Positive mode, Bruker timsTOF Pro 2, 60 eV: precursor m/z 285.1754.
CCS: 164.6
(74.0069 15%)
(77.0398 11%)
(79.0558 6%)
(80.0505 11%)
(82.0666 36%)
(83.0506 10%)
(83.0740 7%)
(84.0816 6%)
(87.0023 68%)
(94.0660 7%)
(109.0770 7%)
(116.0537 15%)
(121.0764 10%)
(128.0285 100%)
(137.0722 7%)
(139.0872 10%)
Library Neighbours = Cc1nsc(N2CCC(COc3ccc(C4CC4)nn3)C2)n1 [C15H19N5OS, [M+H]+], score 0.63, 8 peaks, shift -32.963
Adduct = [M+H]+
Formula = C13H24N4OS
Fragments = 128.0285 C4H6N3S+, 87.0023 C2H3N2S+, 82.0666 C5H8N+
Smiles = Cc1nsc(N2CCC(CO)(NCC(C)C)CC2)n1
Name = [1-(3-methyl-1,2,4-thiadiazol-5-yl)-4-[(2-methylpropyl)amino]piperidin-4-yl]methanol
